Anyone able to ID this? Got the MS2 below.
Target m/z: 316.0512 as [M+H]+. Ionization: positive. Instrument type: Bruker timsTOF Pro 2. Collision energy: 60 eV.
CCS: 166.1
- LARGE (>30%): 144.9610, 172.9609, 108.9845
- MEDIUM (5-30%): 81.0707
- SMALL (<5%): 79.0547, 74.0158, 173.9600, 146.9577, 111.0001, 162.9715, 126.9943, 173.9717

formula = C14H15Cl2NO3
groups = carboxylic acid, amide, benzene ring, aryl chloride
smiles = O=C(NC1CCC(C(=O)O)CC1)c1cccc(Cl)c1Cl
